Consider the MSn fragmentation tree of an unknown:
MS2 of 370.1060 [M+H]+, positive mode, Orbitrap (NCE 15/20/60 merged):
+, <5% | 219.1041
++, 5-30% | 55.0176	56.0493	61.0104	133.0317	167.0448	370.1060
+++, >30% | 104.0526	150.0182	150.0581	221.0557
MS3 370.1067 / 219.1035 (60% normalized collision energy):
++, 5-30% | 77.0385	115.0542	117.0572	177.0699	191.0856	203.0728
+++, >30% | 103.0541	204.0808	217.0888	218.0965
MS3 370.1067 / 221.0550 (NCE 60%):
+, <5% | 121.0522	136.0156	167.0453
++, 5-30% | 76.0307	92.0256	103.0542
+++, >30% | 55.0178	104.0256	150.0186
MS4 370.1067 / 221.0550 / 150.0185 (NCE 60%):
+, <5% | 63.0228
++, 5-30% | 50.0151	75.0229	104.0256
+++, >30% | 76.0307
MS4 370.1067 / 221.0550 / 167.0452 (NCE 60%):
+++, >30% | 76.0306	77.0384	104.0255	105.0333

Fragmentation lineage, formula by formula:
C15H20N3O6S+, minus C5H11NO2S gives C10H9N2O4+, minus C3H5NO gives C7H4NO3+
C15H20N3O6S+, minus C5H11NO2S gives C10H9N2O4+, minus C3H2O gives C7H7N2O3+
Q: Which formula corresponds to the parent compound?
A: C15H19N3O6S
Q: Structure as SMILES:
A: CSCCC(NC(=O)CCNC(=O)c1ccc([N+](=O)[O-])cc1)C(=O)O
